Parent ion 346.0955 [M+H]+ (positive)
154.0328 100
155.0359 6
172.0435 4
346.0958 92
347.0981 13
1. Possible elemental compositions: C13H14F3N5OS (+3.2 ppm), C13H17F2N5S2 (-3.2 ppm), C9H21Cl2N7OS (-6.7 ppm), C17H16ClF4N (-7.3 ppm); 84 CHNOPSFCl formulas within 10 ppm
2. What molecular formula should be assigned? C13H14F3N5OS
3. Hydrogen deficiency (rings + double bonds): 8
4. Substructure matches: amide; thiazole; trifluoromethyl
5. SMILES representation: CC(C)c1nc(C(=O)N2CCn3c(nnc3C(F)(F)F)C2)cs1
6. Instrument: Bruker timsTOF Pro 2
7. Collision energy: 20 eV
8. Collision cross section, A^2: 176.0
